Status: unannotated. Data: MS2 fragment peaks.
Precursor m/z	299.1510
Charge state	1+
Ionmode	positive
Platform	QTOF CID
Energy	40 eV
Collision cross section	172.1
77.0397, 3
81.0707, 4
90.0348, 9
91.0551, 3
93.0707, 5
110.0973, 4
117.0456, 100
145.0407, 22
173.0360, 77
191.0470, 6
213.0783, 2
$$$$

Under [M+H]+, neutral M equals 299.1510 - 1.0073 = 298.1437 Da.
Accurate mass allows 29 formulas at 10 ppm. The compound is C16H18N4O2 (+2.5 ppm, 10 rings plus double bonds).
MS2 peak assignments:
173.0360 C9H5N2O2+, loss of C7H14N2
145.0407 C8H5N2O+, loss of C8H14N2O
117.0456 C7H5N2+, loss of C9H14N2O2
110.0973 C7H12N+, loss of C9H7N3O2
93.0707 C7H9+, loss of C9H10N4O2
91.0551 C7H7+, loss of C9H12N4O2
90.0348 C6H4N+, loss of C10H15N3O2
81.0707 C6H9+, loss of C10H10N4O2
77.0397 C6H5+, loss of C10H14N4O2
Q: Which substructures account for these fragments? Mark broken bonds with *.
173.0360 *C(=O)c1coc(-c2cccnc2)n1
145.0407 *c1coc(-c2cccnc2)n1
Answer: 6-[2-(pyridin-3-yl)-1,3-oxazole-4-carbonyl]-6-azaspiro[3.4]octan-8-amine; C16H18N4O2; NC1CN(C(=O)c2coc(-c3cccnc3)n2)CC12CCC2
